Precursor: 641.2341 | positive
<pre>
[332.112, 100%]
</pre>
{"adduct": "[2M+Na]+", "formula": "C16H15N5O2", "fragments": "332.112 C16H15N5NaO2+", "rdbe": "12", "instrument": "Bruker timsTOF Pro 2", "collision_energy": "stepped 20/40/60 eV", "ccs": "255.9"}
